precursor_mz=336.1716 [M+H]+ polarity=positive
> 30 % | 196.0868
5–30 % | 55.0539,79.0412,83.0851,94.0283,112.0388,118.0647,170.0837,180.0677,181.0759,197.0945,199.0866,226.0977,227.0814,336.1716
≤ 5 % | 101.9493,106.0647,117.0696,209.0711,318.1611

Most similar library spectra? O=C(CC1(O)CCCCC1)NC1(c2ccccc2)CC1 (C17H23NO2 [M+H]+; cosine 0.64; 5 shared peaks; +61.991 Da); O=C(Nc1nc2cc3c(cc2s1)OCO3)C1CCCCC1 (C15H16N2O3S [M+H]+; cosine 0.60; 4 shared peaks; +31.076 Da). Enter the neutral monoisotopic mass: 335.1634. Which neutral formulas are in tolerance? C13H21N9S (+0.8 ppm), C20H21N3O2 (+2.8 ppm), C17H25ClF3N (+4.7 ppm); 21 CHNOPSFCl formulas within 5 ppm. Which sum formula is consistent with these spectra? C20H21N3O2. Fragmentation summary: 226.0977 C13H12N3O+, 197.0945 C12H11N3+, 196.0868 C12H10N3+, 181.0759 C12H9N2+, 118.0647 C8H8N+, 83.0851 C6H11+, 79.0412 C5H5N+, 55.0539 C4H7+. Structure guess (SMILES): Cc1c(NC(=O)C2CCCCC2)cccc1-c1nc2ncccc2o1. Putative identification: N-(2-methyl-3-[1,3]oxazolo[4,5-b]pyridin-2-ylphenyl)cyclohexanecarboxamide. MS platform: Orbitrap ID-X. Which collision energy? NCE 75%.
